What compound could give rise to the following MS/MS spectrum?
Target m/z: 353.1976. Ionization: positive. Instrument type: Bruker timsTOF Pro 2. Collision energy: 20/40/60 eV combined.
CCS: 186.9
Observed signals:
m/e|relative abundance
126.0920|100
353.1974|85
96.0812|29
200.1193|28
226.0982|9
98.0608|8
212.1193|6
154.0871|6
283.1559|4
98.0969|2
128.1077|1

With [M+H]+ as the ion type, we get M = 353.1976 - 1.0073 = 352.1903.
Formula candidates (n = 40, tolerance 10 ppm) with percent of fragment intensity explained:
C20H24N4O2 +1.1 ppm, 100%
C18H29N2O3P -3.6 ppm, 100%
C10H25FN10OS -4.1 ppm, 100%
C19H29ClN2O2 -4.1 ppm, 100%
Fragment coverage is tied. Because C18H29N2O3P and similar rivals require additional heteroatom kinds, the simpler C20H24N4O2 is chosen (+1.1 ppm; RDBE 11).
Peak-by-peak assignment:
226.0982 C13H12N3O+, loss of C7H13NO
212.1193 C13H14N3+, loss of C7H11NO2
200.1193 C12H14N3+, loss of C8H11NO2
154.0871 C8H12NO2+, loss of C12H13N3
126.0920 C7H12NO+, loss of C13H13N3O
98.0608 C5H8NO+, loss of C15H17N3O
96.0812 C6H10N+, loss of C14H15N3O2
Annotation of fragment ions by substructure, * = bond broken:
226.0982 *C(=O)Nc1cc(C2CC2)nn1-c1ccccc1
200.1193 *Nc1cc(C2CC2)nn1-c1ccccc1
154.0871 *C(=O)CN1CCOCC12CC2
126.0920 *CN1CCOCC12CC2
Our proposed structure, O=C(CN1CCOCC12CC2)Nc1cc(C2CC2)nn1-c1ccccc1, matches the formula C20H24N4O2.
